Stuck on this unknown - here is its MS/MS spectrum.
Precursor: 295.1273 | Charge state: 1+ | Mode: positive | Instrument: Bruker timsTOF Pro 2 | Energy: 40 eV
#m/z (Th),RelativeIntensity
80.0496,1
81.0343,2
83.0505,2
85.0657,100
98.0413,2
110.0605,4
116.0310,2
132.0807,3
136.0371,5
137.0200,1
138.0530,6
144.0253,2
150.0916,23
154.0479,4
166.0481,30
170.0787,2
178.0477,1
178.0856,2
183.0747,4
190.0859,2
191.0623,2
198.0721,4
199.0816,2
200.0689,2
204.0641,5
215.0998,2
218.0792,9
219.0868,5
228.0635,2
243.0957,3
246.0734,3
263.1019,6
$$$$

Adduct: [M+H]+
Formula: C12H17F3N2O3
Smiles: COC1(C(=O)N2CC(C(N)=O)C(C(F)(F)F)C2)CCC1
